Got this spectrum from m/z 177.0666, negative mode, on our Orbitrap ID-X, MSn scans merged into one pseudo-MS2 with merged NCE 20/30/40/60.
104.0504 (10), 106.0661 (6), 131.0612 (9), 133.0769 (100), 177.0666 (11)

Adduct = [M-H]-
Candidate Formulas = C9H10N2O2 (-2.0 ppm), C4H11ClN6 (+2.8 ppm)
Formula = C9H10N2O2
Fragments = 133.0769 C8H9N2-, 131.0612 C8H7N2-, 104.0504 C7H6N-
Neutral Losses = CO2 (carbon dioxide) to 133.0769, CH2O2 (formic acid (or H2O + CO)) to 131.0612
Smiles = Nc1ncc2c(c1C(=O)O)CCC2
